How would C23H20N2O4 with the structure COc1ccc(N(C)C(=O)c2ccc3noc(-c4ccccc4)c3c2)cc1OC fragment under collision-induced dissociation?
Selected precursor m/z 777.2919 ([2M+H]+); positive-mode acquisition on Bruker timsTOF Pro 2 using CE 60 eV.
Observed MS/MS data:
strong (>30%): 222.055 [C14H8NO2+] 389.149 [C23H21N2O4+] 166.086 [C9H12NO2+]
medium (5-30%): 105.034 [C7H5O+] 194.082 [C10H12NO3+] 168.102 [C9H14NO2+] 194.059 [C13H8NO+]
